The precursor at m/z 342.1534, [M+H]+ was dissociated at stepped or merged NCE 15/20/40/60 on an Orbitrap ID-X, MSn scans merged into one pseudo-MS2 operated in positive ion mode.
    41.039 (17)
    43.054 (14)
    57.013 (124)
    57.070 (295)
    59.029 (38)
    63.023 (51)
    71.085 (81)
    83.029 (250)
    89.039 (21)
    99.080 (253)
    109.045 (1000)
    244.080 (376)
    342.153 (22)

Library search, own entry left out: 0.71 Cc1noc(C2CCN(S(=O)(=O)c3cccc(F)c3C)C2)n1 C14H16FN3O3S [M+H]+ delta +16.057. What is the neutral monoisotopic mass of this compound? 341.1461. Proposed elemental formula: C17H24FNO3S. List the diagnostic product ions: 109.045 = fluorobenzyl, 57.070 = butyl cation. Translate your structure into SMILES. CC(C)(C)CC(=O)N(Cc1ccccc1F)C1CCS(=O)(=O)C1.
